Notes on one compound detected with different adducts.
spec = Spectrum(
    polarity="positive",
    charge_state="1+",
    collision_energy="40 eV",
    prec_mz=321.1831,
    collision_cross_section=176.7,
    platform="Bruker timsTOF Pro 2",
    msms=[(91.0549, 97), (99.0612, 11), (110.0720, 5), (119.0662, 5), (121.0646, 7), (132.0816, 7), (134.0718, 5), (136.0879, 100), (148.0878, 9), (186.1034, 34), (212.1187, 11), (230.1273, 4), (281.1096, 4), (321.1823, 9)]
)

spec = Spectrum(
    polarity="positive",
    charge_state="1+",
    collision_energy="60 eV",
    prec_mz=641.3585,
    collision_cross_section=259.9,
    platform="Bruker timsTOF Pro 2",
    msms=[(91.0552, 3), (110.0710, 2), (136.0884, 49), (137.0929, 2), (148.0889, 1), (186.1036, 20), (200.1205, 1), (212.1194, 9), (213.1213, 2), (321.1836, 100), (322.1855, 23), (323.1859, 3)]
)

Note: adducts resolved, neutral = 320.1758 from 321.1831 as [M+H]+, 320.1756 from 641.3585 as [2M+H]+.
Formula:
C18H20N6
Fragment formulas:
from the [M+H]+ precursor, 212.1187 C13H14N3+, 186.1034 C11H12N3+, 148.0878 C8H10N3+, 136.0879 C7H10N3+, 91.0549 C7H7+
Suggested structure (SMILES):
Cc1ccnc(N2CCn3c(CCc4ccccc4)nnc3C2)n1
